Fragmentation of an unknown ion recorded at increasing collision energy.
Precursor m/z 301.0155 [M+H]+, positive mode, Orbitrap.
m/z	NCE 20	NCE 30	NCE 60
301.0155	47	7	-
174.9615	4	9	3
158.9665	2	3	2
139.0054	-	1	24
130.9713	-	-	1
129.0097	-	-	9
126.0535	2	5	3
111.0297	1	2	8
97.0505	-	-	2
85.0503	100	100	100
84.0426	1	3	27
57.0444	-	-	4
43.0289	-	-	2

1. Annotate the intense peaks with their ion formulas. 85.0503 C2H5N4+; 84.0426 C2H4N4+
2. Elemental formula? C10H9ClN4O3S
3. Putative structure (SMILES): O=C(CS(=O)(=O)c1ccc(Cl)cc1)Nc1ncn[nH]1
